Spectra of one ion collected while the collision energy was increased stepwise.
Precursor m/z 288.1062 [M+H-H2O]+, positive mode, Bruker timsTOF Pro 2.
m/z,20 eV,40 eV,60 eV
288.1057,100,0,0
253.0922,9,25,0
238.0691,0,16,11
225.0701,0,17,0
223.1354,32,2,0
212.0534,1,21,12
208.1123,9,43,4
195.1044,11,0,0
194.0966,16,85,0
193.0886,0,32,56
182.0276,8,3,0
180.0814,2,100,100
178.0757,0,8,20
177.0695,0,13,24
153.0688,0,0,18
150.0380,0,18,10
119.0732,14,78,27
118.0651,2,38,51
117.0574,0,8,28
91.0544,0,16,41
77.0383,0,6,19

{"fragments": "253.0922 C16H15NS+, 238.0691 C15H12NS+, 212.0534 C13H10NS+, 150.0380 C8H8NS+, 119.0732 C8H9N+, 118.0651 C8H8N+, 117.0574 C8H7N+, 91.0544 C7H7+", "formula": "C16H19NO3S", "smiles": "c1ccc(CC)cc1S(=O)(=O)Nc1cccc(CCO)c1"}
